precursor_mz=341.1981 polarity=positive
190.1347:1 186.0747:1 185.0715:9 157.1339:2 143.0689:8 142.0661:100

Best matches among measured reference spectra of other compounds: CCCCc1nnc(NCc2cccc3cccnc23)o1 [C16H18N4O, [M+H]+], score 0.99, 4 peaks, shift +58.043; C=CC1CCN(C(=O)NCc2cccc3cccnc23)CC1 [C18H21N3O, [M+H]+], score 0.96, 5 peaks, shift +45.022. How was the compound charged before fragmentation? [M+H]+. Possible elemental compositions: C12H24N10S (+0.6 ppm), C19H24N4O2 (+2.6 ppm), C19H32OS2 (+4.0 ppm), C15H30ClFN2O3 (-6.1 ppm), C17H23F3N4 (+9.8 ppm); 37 CHNOPSFCl formulas within 10 ppm. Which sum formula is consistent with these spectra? C19H24N4O2. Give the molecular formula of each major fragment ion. 185.0715 C11H9N2O+; 142.0661 C10H8N+. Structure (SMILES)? c1(CNC(=O)NCC(=O)NC2CCCCC2)cccc2cccnc12. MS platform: Bruker timsTOF Pro 2. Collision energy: 40 eV. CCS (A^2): 268.3.
